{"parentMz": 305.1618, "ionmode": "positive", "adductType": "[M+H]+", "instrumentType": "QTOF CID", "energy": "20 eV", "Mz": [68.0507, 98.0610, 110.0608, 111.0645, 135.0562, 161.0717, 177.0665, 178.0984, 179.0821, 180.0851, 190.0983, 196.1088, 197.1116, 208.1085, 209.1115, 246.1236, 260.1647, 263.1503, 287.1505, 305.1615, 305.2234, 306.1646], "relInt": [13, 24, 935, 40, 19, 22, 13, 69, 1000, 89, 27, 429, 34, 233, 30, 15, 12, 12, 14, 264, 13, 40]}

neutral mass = 304.1535
formula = C15H20N4O3
smiles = Cc1noc(C)c1CNC(=O)c1n[nH]c2c1CC(C)OC2C
